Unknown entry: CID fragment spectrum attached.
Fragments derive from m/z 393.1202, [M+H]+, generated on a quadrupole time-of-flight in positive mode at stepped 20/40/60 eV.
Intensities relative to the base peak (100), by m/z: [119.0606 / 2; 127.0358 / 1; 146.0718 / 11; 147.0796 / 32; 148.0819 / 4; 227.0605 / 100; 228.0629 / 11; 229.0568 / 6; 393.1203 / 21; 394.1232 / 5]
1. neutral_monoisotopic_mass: 392.1119
2. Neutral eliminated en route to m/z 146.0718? C10H11F2NO2S
3. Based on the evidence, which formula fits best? C18H18F2N4O2S
4. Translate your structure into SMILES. C1CCC1(NS(=O)(=O)c1cnc2c(c1)c(C)nn2C)c1ccc(F)cc1F
